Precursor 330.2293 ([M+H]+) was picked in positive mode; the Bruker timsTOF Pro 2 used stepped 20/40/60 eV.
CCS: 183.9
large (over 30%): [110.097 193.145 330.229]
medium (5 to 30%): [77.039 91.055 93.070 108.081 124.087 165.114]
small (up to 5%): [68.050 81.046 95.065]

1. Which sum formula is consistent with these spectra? C18H27N5O
2. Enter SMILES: CN(Cc1ncccn1)C1CCN(C(=O)C2CCC(C3CC3)N2)C1
